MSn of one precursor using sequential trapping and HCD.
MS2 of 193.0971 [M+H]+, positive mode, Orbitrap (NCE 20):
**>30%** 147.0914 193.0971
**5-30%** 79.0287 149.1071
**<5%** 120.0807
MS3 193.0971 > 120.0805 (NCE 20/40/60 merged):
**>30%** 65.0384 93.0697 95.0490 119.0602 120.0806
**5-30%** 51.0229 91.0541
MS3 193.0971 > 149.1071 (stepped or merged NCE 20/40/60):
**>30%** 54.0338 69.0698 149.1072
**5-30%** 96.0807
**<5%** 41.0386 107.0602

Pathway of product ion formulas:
C10H13N2O2+ -(CO2)-> C9H13N2+
formula: C10H12N2O2
smiles: O=C(O)c1ccnc(C2CCCC2)n1
